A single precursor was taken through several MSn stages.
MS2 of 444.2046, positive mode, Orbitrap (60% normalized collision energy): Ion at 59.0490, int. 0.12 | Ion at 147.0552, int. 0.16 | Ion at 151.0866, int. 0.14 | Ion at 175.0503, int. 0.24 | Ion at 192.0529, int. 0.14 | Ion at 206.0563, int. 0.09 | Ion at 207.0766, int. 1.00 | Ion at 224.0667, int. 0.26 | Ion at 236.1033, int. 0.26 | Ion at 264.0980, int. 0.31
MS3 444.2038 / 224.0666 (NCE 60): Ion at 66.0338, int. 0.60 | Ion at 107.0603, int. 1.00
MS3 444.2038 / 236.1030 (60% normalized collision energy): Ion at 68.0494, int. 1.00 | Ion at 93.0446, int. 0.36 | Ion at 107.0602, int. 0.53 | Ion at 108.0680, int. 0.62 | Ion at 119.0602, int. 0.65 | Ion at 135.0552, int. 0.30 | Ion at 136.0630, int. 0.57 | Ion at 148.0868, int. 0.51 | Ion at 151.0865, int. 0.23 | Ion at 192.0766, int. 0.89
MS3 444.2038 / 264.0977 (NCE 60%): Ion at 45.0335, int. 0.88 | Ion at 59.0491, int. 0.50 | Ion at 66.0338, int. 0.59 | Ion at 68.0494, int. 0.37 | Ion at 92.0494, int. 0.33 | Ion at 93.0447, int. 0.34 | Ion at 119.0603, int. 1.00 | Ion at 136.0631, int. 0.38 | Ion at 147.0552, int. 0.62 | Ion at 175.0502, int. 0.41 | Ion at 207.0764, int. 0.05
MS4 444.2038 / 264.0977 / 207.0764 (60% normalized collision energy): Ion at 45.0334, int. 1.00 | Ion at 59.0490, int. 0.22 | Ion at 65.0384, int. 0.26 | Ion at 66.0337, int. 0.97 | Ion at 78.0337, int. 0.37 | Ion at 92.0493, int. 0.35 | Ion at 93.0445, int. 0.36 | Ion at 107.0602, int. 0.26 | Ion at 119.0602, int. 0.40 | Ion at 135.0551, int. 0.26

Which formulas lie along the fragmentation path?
C22H27FN5O4+, minus C11H13FN2O gives C11H14N3O3+
C22H27FN5O4+, minus C10H13FN2 gives C12H14N3O4+, minus C2H3NO gives C10H11N2O3+
1. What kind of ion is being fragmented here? [M+H]+
2. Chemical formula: C22H26FN5O4
3. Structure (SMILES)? COCCn1c(C(=O)N2CCN(c3ccccc3F)CC2)cc2c(=O)n(C)c(=O)n(C)c21
